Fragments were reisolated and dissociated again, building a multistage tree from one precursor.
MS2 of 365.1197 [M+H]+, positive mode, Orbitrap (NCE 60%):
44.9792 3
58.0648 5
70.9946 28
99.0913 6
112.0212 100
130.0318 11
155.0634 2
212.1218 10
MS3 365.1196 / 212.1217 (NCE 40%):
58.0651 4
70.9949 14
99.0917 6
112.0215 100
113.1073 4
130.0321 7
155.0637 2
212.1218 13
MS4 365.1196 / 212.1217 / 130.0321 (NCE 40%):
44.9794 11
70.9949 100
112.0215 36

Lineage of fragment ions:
C17H22ClN4OS+, minus C7H4ClNO gives C10H18N3S+
1. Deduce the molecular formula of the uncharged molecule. C17H21ClN4OS
2. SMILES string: Cc1nc(CN2CCCN(C(=O)Nc3cccc(Cl)c3)CC2)cs1
